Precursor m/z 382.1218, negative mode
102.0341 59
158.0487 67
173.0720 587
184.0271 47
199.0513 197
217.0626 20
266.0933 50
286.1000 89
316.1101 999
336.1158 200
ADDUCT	[M+HCOO]-
FORMULA	C16H17F2N3O3
FRAGMENTS	336.1158 C16H16F2N3O3-; 316.1101 C16H15FN3O3-; 286.1000 C15H13FN3O2-; 199.0513 C11H7N2O2-; 173.0720 C10H9N2O-
SMILES	Cn1nc(CC(=O)N2CC(F)(F)CC2CO)c2ccccc2c1=O
INSTRUMENT	Bruker timsTOF Pro 2
COLLISION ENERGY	20/40/60 eV combined
CCS	184.9
